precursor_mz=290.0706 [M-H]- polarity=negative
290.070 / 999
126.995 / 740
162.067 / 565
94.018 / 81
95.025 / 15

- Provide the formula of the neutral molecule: C14H14ClN3O2
- Give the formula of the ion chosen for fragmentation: C14H13ClN3O2-
- Fragment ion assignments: 162.067 C8H8N3O-, 126.995 C6H4ClO-
- What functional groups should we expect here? amide, benzene ring, pyrrolidine, pyrazole, aryl chloride
- Assigned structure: O=C(c1cn[nH]c1)N1CCC(Oc2cccc(Cl)c2)C1
- Instrument: Bruker timsTOF Pro 2
- Energy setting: 20/40/60 eV combined
- Collision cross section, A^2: 176.2
